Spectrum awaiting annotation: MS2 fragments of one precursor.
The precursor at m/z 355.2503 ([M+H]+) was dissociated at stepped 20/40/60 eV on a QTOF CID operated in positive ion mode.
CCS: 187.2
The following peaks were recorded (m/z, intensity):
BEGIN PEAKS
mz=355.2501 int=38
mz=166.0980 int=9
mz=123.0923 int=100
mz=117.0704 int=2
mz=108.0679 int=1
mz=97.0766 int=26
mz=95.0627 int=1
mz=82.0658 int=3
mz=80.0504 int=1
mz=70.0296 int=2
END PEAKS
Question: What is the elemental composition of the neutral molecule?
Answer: C21H30N4O
Question: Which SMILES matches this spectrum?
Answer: Cc1nn(C)cc1C(C)NC(=O)NCC1CC(C(C)C)c2ccccc21
